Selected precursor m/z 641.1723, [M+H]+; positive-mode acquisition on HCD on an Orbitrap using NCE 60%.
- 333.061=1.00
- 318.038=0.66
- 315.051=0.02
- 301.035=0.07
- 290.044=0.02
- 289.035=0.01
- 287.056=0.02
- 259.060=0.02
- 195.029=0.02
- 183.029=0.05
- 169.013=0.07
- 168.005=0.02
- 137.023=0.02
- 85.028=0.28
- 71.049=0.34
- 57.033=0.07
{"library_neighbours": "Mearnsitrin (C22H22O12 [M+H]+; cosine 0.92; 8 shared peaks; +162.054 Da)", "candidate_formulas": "C28H32O17 (+1.7 ppm), C22H34ClFN8O7S2 (-2.2 ppm), C18H38ClN8O9PS2 (+3.3 ppm), C31H28N8O4S2 (-3.9 ppm); 570 CHNOPSFCl formulas within 5 ppm", "formula": "C28H32O17", "fragments": "333.061 C16H13O8+; 301.035 C15H9O7+; 85.028 C4H5O2+; 71.049 C4H7O+; 57.033 C3H5O+", "class": "Phenylpropanoids and polyketides > Flavonoids > Flavonoid glycosides", "smiles": "c1(OC2OC(C)C(O)C(O)C2O)c(-c2ccc(O)c(O)c2)oc2c(OC3OC(CO)C(O)C(O)C3O)c(OC)cc(O)c2c1=O"}
